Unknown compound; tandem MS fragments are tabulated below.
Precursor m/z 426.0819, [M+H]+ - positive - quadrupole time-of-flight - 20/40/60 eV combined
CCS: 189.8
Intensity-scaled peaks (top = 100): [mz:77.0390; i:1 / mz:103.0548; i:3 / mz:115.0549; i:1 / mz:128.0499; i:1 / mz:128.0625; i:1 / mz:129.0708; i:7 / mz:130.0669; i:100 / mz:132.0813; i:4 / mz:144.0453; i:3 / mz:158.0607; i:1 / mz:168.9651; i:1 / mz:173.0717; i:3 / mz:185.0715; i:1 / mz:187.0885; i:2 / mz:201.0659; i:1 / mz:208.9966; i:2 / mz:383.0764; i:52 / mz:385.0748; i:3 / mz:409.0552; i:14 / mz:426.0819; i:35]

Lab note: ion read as [M+H]+, so M = 426.0819 - 1.0073 = 425.0746 Da.
Elemental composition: C21H20BrN3O2, +1.7 ppm, RDBE 13.
Product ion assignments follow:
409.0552 C21H18BrN2O2+, loss of ammonia (H3N)
383.0764 C20H20BrN2O+, loss of isocyanic acid (CHNO)
132.0813 C9H10N+, loss of C12H11BrN2O2
130.0669 C9H8N+, loss of C12H13BrN2O2; indolylmethyl (quinolinium)
129.0708 C10H9+, loss of C11H12BrN3O2
Substructures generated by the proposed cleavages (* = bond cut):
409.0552 *C(=O)c1cn(CC(=O)N2CCCC2c2cccc(Br)c2)c2ccccc12
383.0764 *c1cn(CC(=O)N2CCCC2c2cccc(Br)c2)c2ccccc12
132.0813 *Cn1cc(*)c2ccccc21
130.0669 *Cn1cc(*)c2ccccc21
The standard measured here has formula C21H20BrN3O2 and structure NC(=O)c1cn(CC(=O)N2CCCC2c2cccc(Br)c2)c2ccccc12.
